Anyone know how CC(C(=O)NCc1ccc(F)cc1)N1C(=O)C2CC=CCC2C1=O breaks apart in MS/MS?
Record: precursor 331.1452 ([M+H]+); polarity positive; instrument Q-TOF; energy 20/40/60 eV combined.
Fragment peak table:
- 331.146: 0.12 "C18H20FN2O3+"
- 286.124: 0.02 "C17H17FNO2+"
- 206.082: 0.08 "C11H12NO3+"
- 178.087: 0.57
- 109.046: 1.00 "C7H6F+"
- 107.050: 0.02 "C7H7O+"
- 83.030: 0.06
- 81.071: 0.03 "C6H9+"
- 79.055: 0.05
CCS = 178.8
